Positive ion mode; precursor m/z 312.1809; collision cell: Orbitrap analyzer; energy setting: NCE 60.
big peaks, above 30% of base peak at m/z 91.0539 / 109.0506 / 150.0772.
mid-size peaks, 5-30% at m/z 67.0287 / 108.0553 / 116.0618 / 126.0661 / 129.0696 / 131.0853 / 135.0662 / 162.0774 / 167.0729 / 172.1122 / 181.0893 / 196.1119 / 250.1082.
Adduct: [M+H]+
Neutral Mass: 311.1746
Formula: C17H21N5O
Smiles: CCC(CNc1cc(C)nc2ncnn12)(OC)c1ccccc1
Name: N-(2-Methoxy-2-phenylbutyl)-5-methyl-[1,2,4]triazolo[1,5-a]pyrimidin-7-amine
